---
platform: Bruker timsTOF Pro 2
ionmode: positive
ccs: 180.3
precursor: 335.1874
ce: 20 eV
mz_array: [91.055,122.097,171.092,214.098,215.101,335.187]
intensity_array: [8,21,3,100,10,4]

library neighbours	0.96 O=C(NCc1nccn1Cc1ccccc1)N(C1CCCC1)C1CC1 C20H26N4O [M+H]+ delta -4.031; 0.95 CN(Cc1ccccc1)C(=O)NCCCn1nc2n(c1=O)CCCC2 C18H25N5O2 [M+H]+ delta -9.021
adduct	[M+H]+
formula	C20H22N4O
fragments	214.098 C12H12N3O+, 171.092 C11H11N2+, 122.097 C8H12N+, 91.055 C7H7+
groups	urea, benzene ring, pyrazole
smiles	c1cccc(-n2ccc(CCNC(=O)N(C)Cc3ccccc3)n2)c1
